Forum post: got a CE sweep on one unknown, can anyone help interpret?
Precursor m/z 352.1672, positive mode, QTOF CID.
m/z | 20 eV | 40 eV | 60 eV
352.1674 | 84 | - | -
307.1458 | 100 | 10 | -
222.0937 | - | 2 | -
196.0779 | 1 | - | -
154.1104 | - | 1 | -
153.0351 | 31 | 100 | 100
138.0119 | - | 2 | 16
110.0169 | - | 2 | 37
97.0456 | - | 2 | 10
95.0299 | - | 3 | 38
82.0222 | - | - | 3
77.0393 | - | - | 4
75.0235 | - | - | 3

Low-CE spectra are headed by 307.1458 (C16H20FN2O3+); high-CE spectra are headed by 153.0351 (C8H6FO2+).
What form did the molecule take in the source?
[M+H]+
Assign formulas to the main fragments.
307.1458 C16H20FN2O3+; 153.0351 C8H6FO2+; 95.0299 C6H4F+
Chemical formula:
C17H22FN3O4
Compound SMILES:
COc1ccc(F)cc1C(=O)N1CCN(C2(C(N)=O)CCOC2)CC1
Name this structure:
3-[4-(5-fluoro-2-methoxybenzoyl)piperazin-1-yl]oxolane-3-carboxamide
